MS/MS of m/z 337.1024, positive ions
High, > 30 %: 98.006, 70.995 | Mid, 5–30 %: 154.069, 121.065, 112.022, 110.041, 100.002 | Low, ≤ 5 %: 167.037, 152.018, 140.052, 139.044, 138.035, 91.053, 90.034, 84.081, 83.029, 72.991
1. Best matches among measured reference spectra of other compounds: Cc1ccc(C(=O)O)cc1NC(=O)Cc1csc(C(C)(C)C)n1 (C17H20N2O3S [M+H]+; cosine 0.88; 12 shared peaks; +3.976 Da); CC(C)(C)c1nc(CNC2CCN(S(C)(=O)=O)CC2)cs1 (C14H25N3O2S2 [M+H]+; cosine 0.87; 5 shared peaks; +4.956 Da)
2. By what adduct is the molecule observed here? [M+H]+
3. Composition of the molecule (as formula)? C16H17FN2O3S
4. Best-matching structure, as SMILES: CC(C)(C)c1nc(CC(=O)Nc2cc(C(=O)O)ccc2F)cs1
5. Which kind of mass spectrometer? Bruker timsTOF Pro 2
6. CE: 60 eV
7. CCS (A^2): 182.4
